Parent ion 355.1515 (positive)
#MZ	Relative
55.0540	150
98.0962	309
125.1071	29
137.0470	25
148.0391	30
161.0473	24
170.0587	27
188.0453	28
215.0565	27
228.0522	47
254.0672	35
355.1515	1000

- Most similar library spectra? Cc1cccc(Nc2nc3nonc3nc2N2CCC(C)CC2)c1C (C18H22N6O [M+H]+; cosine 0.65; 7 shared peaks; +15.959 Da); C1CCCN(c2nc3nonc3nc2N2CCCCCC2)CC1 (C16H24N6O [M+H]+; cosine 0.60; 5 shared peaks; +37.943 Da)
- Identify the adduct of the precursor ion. [M+H]+
- What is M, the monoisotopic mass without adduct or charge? 354.1440
- Top-ranked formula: C17H18N6O3
- Structure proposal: CC1CCCN(c2nc3nonc3nc2Nc2ccc3c(c2)OCO3)C1
- Which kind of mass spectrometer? Orbitrap ID-X
- Collision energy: stepped or merged NCE 20/45/60
